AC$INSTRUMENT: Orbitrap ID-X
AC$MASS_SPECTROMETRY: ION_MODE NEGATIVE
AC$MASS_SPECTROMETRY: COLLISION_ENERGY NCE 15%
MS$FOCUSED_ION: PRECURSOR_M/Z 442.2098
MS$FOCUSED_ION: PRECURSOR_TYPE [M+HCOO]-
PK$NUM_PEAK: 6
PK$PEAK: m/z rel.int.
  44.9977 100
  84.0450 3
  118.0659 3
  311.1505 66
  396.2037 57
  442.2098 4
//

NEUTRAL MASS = 397.2114
CANDIDATE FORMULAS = C21H27N5O3 (+0.5 ppm), C18H36FNO3S2 (-1.2 ppm), C16H30F3N5OS (-1.8 ppm); 27 CHNOPSFCl formulas within 5 ppm
FORMULA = C21H27N5O3
PRECURSOR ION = C22H28N5O5-
FRAGMENTS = 396.2037 C21H26N5O3-, 311.1505 C17H19N4O2-
SMILES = O=C(Nc1cnn(CC2CCCO2)c1)NC(CN1CCCC1=O)c1ccccc1
